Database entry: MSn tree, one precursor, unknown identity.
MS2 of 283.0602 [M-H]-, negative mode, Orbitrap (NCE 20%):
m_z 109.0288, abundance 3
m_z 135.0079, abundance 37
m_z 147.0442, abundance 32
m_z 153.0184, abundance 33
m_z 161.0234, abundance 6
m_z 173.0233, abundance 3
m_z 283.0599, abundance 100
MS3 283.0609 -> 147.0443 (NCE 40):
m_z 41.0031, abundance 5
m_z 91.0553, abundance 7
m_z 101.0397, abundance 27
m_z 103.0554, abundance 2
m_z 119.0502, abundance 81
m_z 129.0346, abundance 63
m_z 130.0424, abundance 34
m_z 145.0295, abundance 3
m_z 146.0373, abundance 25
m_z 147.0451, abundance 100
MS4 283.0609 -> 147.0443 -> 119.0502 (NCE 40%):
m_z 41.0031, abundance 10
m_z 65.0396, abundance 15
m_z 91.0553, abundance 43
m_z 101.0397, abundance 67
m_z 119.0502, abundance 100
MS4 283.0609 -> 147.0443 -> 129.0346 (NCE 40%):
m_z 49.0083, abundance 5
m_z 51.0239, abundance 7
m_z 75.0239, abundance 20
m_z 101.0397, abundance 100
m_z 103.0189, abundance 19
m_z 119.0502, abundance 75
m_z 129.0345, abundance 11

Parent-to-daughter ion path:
C16H11O5- -(C7H4O3)-> C9H7O2- -(CO)-> C8H7O-
C16H11O5- -(C7H4O3)-> C9H7O2- -(H2O)-> C9H5O-
- From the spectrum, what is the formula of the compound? C16H12O5
- Classification: Homoisoflavonoids
- SMILES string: O=C1C(=Cc2ccc(O)c(O)c2)COc2cc(O)ccc21
- Title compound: Sappanone a
